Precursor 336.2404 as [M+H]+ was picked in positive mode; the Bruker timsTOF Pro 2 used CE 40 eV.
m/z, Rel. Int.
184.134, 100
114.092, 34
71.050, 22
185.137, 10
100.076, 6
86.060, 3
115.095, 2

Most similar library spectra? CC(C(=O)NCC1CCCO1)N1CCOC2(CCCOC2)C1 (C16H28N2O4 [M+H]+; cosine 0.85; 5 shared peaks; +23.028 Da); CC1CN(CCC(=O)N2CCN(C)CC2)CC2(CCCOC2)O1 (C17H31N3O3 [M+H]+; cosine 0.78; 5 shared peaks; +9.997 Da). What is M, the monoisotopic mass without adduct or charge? 335.2321. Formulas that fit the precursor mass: C14H30FN5O3 (-0.4 ppm), C16H34ClN3O2 (-2.5 ppm), C17H29N5O2 (+3.0 ppm), C16H33NO6 (+7.0 ppm), C12H27F2N9 (-7.8 ppm); 10 CHNOPSFCl formulas within 10 ppm. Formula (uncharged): C17H29N5O2. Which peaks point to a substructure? 100.076 = methylene-morpholinium. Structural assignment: CC(c1nnnn1C1CCCCC1)N1CCOC(C2CCCO2)C1. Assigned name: 4-[1-(1-cyclohexyl-1H-1,2,3,4-tetrazol-5-yl)ethyl]-2-(oxolan-2-yl)morpholine.
